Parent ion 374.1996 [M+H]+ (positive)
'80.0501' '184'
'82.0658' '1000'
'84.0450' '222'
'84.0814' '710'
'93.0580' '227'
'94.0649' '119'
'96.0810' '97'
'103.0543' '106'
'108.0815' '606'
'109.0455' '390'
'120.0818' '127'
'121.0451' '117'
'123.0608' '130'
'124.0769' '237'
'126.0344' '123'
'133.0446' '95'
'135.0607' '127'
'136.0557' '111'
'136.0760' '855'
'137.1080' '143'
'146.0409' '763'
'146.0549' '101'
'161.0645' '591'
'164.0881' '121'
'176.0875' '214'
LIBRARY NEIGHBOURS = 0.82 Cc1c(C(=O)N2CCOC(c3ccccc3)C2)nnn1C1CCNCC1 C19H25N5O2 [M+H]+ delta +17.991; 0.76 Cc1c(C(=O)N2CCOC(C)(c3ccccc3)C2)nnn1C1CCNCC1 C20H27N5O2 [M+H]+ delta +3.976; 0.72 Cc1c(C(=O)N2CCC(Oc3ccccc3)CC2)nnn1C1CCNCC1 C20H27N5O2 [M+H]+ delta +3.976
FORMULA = C19H24FN5O2
PRECURSOR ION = C19H25FN5O2+
DIAGNOSTIC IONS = 109.0455 = fluorobenzyl, 84.0814 = tetrahydropyridinium (piperidine type)
SMILES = Cc1c(C(=O)N2CCOC(c3ccccc3F)C2)nnn1C1CCNCC1
INSTRUMENT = Bruker timsTOF Pro 2
COLLISION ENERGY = 60 eV
CCS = 196.3
